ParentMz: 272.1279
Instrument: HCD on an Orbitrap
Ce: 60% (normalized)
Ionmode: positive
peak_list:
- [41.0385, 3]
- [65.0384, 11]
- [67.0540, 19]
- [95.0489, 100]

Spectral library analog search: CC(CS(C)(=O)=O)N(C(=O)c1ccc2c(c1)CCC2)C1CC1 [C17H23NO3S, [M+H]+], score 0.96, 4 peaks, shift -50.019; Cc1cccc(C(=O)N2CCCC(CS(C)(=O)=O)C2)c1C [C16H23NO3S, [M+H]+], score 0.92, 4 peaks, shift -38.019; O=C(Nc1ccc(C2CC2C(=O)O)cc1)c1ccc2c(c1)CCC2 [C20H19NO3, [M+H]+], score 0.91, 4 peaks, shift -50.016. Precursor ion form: [M+H]+. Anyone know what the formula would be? C16H17NO3. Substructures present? carboxylic acid; tertiary amine; benzene ring; furan. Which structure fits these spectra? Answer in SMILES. Cc1ccoc1CN1CCc2c(cccc2C(=O)O)C1.
